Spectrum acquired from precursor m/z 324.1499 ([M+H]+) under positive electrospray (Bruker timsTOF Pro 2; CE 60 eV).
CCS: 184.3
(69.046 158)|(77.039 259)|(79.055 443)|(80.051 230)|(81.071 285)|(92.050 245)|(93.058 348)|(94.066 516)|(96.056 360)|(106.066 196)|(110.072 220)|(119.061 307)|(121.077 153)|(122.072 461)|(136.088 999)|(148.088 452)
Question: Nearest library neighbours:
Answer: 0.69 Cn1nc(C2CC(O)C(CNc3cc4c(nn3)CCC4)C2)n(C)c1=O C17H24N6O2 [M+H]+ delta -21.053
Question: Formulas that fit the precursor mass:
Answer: C14H21N5O2S (+3.2 ppm), C16H19F2N3O2 (-5.9 ppm), C11H25N5O2S2 (-7.3 ppm); 36 CHNOPSFCl formulas within 10 ppm
Question: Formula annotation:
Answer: C14H21N5O2S
Question: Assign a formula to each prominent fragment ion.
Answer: 136.088 C7H10N3+, 122.072 C6H8N3+, 96.056 C4H6N3+, 94.066 C6H8N+, 93.058 C6H7N+
Question: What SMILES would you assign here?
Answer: n1[nH]c(NS(=O)(=O)c2cnn(C(C)(C)C)c2)c(C)c1C1CC1
